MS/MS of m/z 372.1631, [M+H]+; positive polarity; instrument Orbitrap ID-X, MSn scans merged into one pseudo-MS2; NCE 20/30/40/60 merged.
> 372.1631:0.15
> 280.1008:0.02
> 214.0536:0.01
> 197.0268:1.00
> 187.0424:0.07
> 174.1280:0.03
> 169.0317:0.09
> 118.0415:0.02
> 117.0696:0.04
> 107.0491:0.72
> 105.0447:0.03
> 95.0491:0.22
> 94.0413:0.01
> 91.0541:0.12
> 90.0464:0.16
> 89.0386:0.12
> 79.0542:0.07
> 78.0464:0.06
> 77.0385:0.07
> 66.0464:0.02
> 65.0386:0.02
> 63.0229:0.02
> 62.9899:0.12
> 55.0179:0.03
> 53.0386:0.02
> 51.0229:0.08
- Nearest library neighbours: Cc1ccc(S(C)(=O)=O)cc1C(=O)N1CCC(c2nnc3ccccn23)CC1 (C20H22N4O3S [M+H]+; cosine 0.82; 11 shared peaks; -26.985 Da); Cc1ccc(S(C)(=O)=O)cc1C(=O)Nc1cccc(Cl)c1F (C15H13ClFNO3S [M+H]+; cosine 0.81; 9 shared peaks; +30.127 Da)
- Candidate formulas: C13H27ClFN5O2S (+0.1 ppm), C12H27FN5O3PS (+0.5 ppm), C21H25NO3S (+0.8 ppm), C16H28F3NOS2 (-1.7 ppm), C16H25F4NO2S (+4.3 ppm); 36 CHNOPSFCl formulas within 5 ppm
- what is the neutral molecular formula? C21H25NO3S
- IHD? 10
- Propose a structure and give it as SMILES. Cc1ccc(S(C)(=O)=O)cc1C(=O)N1CCCCC1Cc1ccccc1
